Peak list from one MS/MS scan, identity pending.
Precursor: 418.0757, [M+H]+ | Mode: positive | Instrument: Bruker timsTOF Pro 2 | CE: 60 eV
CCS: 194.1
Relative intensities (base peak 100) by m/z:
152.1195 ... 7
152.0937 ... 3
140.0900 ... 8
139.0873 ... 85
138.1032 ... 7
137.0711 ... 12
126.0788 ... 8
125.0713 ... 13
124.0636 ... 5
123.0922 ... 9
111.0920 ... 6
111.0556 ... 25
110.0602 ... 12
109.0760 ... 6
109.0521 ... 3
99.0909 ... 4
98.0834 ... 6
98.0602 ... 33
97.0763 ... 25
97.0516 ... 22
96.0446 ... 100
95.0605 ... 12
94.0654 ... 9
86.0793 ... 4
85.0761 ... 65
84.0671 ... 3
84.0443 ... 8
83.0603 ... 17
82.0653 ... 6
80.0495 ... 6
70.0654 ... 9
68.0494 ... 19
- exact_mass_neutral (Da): 417.0681
- State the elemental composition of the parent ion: C17H22Cl2N3O3S+
- What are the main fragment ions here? 139.0873 C7H11N2O+; 111.0556 C5H7N2O+; 98.0602 C5H8NO+; 97.0763 C5H9N2+; 96.0446 C5H6NO+; 85.0761 C4H9N2+; 83.0603 C4H7N2+; 68.0494 C4H6N+
- Write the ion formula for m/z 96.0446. C5H6NO+
- The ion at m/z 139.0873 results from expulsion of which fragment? C10H11Cl2NO2S
- Which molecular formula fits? C17H21Cl2N3O3S
- Sum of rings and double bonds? 8
- Which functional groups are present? tertiary amine, sulfonamide, benzene ring, piperazine, aryl chloride
- Top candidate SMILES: Cc1cc(CN2CCN(S(=O)(=O)c3c(C)c(Cl)cc(C)c3Cl)CC2)on1
